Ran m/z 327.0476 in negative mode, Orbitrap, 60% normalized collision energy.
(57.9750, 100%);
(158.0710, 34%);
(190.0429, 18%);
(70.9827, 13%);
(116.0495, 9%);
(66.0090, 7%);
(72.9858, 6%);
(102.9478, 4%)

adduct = [M-H]-
candidate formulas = C16H13ClN4S (-0.2 ppm), C16H12F4OS (+1.2 ppm), C9H16ClF3O7 (+3.7 ppm), C15H17ClO4S (+3.9 ppm), C19H11F3S (+4.6 ppm); 47 CHNOPSFCl formulas within 5 ppm
formula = C16H13ClN4S
name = 3-benzyl-6-(2-chlorophenyl)-5,6-dihydro[1,2,4]triazolo[3,4-b][1,3,4]thiadiazole
smiles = Clc1ccccc1C1Nn2c(Cc3ccccc3)nnc2S1
